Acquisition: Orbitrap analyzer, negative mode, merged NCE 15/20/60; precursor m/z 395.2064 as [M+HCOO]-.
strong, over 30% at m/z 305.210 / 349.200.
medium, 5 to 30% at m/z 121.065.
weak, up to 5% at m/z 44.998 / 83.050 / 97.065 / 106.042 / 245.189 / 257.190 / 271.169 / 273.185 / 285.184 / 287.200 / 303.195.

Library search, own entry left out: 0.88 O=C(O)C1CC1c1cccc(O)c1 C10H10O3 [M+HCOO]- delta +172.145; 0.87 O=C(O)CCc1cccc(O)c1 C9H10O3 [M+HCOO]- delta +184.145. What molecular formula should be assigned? C20H30O5. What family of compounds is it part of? Organoheterocyclic compounds / Naphthofurans. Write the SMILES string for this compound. C1C2C(C(O)CC3C(C)(CO)CCCC23C)C(C)C2=CC(=O)OC12O.
